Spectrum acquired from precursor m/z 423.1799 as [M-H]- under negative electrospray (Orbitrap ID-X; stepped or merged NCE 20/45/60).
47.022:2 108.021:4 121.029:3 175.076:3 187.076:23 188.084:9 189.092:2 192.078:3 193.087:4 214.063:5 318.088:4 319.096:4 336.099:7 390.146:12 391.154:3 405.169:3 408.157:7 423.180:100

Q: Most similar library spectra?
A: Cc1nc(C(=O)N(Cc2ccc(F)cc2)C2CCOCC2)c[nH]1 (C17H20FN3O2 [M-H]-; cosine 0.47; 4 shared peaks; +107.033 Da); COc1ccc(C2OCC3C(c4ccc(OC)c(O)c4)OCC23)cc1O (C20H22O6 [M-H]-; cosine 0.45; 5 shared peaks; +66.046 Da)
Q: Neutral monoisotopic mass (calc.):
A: 424.1886
Q: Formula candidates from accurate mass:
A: C14H21F5N10 (+0.2 ppm), C11H31ClFN8O4P (-1.6 ppm), C21H24N6O4 (+3.0 ppm), C25H28O6 (-3.3 ppm); 67 CHNOPSFCl formulas within 5 ppm
Q: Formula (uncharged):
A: C25H28O6
Q: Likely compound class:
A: Phenylpropanoids and polyketides > Stilbenes
Q: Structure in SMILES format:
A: COc1c(CC(=O)c2cc3c(cc2O)OC(C)(C)C(O)C3)ccc2c1C=CC(C)(C)O2
Q: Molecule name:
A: Dihydromunduletone
